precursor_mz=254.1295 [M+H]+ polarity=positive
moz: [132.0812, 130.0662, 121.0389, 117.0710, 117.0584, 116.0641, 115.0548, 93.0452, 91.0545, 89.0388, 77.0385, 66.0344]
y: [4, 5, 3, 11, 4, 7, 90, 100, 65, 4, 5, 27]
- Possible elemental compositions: C12H16FN3O2 (-1.7 ppm), C15H15N3O (+2.8 ppm), C14H20ClNO (-4.4 ppm), C7H19N5O3S (+5.4 ppm), C9H17F2N3O3 (-6.2 ppm); 11 CHNOPSFCl formulas within 10 ppm
- From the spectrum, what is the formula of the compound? C15H15N3O
- Which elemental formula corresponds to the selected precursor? C15H16N3O+
- Annotate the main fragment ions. 115.0548 C9H7+; 93.0452 C5H5N2+; 91.0545 C7H7+
- Which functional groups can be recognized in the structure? amide; benzene ring
- Assigned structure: Cc1cnc(C(=O)N2CCc3ccccc3C2)cn1
- Assigned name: 2-(5-methylpyrazine-2-carbonyl)-1,2,3,4-tetrahydroisoquinoline
- MS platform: Bruker timsTOF Pro 2
- CE: 60 eV
